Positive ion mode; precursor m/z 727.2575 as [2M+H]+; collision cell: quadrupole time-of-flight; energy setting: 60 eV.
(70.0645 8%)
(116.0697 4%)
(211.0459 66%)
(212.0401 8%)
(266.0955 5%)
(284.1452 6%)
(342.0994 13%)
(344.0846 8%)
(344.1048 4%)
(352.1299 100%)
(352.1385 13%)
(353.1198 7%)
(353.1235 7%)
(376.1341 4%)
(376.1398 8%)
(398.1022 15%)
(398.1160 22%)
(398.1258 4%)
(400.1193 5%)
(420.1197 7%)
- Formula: C17H21N3O4S
- Peak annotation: 266.0955 C12H16N3O2S+; 70.0645 C4H8N+
- What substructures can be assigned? sulfonamide, benzene ring, morpholine, pyrazole
- Output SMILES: CC1Cc2cc(S(=O)(=O)N3CCOC(c4cnn(C)c4)C3)ccc2O1
